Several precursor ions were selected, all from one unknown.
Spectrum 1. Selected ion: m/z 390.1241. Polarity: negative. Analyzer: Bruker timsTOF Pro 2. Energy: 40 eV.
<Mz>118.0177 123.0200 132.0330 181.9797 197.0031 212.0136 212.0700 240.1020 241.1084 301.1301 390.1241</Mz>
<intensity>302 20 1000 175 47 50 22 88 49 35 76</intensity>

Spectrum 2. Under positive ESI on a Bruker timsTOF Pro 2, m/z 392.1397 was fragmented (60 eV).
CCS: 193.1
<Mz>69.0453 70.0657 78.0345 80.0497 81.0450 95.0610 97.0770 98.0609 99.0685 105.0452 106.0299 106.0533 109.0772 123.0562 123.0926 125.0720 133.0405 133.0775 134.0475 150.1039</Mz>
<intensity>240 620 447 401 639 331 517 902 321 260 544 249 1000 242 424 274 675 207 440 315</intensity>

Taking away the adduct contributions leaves 391.1314 from 390.1241 as [M-H]-, 391.1324 from 392.1397 as [M+H]+.
1. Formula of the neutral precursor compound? C17H21N5O4S
2. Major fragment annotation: from the [M+H]+ precursor, 133.0405 C7H5N2O+; 109.0772 C6H9N2+; 98.0609 C5H8NO+; 81.0450 C4H5N2+; 70.0657 C4H8N+
3. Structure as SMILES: c1(C)noc2ncc(S(=O)(=O)NC3CCCOC3c3cnn(CC)c3)cc12
